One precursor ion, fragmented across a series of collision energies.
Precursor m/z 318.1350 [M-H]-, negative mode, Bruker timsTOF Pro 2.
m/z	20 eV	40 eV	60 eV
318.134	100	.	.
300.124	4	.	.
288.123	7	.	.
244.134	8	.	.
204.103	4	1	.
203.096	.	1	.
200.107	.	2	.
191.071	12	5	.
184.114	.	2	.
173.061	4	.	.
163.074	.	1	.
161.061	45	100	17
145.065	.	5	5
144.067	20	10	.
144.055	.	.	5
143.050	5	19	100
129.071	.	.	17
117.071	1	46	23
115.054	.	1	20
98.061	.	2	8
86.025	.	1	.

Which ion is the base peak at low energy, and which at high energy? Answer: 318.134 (C17H20NO5-) and 143.050 (C10H7O-), respectively.
1. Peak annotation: 191.071 C11H11O3-; 161.061 C10H9O2-; 144.067 C6H10NO3-; 143.050 C10H7O-; 129.071 C10H9-; 117.071 C9H9-; 115.054 C9H7-
2. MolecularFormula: C17H21NO5
3. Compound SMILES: C1C(CC(=O)O)OCCN1C(=O)CC1OCCc2ccccc21
